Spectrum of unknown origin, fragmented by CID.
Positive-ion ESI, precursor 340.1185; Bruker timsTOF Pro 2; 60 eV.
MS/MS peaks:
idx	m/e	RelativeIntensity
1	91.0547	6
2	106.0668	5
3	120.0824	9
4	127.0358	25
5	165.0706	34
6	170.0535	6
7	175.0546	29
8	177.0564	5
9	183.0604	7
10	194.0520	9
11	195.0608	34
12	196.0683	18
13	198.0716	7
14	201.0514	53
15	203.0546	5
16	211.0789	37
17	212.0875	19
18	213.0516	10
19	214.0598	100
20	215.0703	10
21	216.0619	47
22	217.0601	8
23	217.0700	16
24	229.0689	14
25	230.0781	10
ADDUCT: [M+H]+
NEUTRAL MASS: 339.1105
PRECURSOR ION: C17H20F2NO2S+
FRAGMENTS: 216.0619 C13H8F2N+; 214.0598 C14H8F2+; 212.0875 C14H11FN+; 211.0789 C11H15O2S+; 201.0514 C13H7F2+; 196.0683 C14H9F+; 195.0608 C14H8F+; 127.0358 C7H5F2+
FORMULA: C17H19F2NO2S
RDBE: 8
GROUPS: aniline nitrogen, benzene ring, aryl fluoride
SMILES: CC(C)S(=O)(=O)Cc1cccc(NCc2ccc(F)c(F)c2)c1
